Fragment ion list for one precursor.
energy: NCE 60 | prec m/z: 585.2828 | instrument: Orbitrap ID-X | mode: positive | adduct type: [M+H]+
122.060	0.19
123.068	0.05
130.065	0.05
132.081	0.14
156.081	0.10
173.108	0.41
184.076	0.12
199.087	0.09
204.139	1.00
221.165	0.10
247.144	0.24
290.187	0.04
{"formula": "C32H36N6O5", "class": "Organic acids and derivatives > Carboxylic acids and derivatives > Amino acids, peptides, and analogues", "smiles": "COc1ccc(C2(CNC(=O)C(C)(Cc3c[nH]c4ccccc34)NC(=O)Nc3ccc([N+](=O)[O-])cc3)CCCCC2)nc1"}
